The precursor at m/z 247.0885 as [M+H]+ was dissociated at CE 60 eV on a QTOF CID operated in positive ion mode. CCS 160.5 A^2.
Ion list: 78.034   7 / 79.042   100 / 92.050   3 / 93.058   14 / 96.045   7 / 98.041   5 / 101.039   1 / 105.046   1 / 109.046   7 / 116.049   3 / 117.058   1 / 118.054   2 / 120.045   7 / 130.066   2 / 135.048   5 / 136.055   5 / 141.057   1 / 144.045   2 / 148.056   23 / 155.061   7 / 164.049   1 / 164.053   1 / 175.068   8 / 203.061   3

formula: C13H11FN2O2
smiles: n1ccc(C(=O)Nc2ccc(F)c(OC)c2)cc1
